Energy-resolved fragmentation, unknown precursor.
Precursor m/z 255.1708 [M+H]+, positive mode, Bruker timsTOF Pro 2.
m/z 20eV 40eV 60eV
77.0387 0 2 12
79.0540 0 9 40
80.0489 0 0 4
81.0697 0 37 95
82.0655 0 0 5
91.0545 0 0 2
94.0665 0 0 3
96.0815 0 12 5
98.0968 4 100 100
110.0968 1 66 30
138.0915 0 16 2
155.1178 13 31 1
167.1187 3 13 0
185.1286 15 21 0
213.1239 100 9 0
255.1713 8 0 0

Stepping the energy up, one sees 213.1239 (C10H17N2O3+) lose its lead to 98.0968 (C6H12N+).
Fragmentation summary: 213.1239 C10H17N2O3+, 185.1286 C9H17N2O2+, 167.1187 C9H15N2O+, 155.1178 C8H15N2O+, 138.0915 C8H12NO+, 110.0968 C7H12N+, 98.0968 C6H12N+, 96.0815 C6H10N+
Assigned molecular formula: C13H22N2O3
Translate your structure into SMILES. C1CCCC2C1NC(=O)CN2C(=O)COC(C)C
